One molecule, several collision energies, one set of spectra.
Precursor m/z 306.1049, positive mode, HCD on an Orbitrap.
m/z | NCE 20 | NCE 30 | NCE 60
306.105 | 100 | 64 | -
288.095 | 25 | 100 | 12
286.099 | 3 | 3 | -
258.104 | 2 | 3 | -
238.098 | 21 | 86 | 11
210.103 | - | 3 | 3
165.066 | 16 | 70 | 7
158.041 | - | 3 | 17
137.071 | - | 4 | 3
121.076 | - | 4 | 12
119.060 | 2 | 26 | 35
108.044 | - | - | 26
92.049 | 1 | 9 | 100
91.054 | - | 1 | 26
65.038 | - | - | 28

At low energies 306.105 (C15H14F2N3O2+) dominates the spectrum; 92.049 (C6H6N+) does so at high energies.
Adduct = [M+H]+
Fragments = 288.095 C15H12F2N3O+; 238.098 C14H12N3O+; 158.041 C7H6F2NO+; 121.076 C7H9N2+; 119.060 C7H7N2+; 108.044 C6H6NO+; 92.049 C6H6N+; 65.038 C5H5+
Formula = C15H13F2N3O2
Smiles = C1CCc2nnc(C(=O)Nc3ccc(OC(F)F)cc3)cc21
